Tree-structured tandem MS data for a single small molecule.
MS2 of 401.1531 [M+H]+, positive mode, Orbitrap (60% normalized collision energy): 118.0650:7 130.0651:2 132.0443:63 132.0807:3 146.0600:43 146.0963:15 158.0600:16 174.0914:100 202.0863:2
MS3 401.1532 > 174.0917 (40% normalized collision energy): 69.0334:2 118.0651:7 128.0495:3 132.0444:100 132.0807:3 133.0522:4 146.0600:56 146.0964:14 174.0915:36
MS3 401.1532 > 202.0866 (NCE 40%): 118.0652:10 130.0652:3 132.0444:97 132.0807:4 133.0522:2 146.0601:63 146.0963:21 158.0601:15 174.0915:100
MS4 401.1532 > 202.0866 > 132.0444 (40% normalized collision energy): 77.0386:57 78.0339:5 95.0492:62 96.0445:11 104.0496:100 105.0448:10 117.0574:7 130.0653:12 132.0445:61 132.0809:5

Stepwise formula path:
C21H25N2O4S+ -(C10H13NO3S)-> C11H12NO+
C21H25N2O4S+ -(C9H13NO2S)-> C12H12NO2+ -(C4H6O)-> C8H6NO+
Question: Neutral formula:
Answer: C21H24N2O4S
Question: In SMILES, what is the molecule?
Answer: CC(C)c1cccc(S(=O)(=O)NC(=O)CCC2Cc3ccccc3NC2=O)c1
